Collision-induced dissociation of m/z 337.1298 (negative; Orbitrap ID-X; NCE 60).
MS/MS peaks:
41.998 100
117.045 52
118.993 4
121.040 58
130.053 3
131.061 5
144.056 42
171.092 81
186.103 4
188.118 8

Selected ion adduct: [M-H]-. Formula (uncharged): C18H18N4O3. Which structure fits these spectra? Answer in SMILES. CC(C)C(NC(=O)c1ccc(C(=O)O)cn1)c1nc2ccccc2[nH]1.
